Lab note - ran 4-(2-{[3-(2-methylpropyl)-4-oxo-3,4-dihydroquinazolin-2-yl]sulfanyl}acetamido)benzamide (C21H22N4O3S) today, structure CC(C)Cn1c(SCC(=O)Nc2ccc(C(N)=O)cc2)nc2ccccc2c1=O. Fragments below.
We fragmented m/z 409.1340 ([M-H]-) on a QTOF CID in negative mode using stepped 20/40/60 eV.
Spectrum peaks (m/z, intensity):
152.018 / 0.19
160.052 / 0.08
177.013 / 0.19 = C8H5N2OS-
217.099 / 0.59
233.076 / 1.00 = C12H13N2OS-
279.090 / 0.13
335.153 / 0.61
409.135 / 0.23 = C21H21N4O3S-
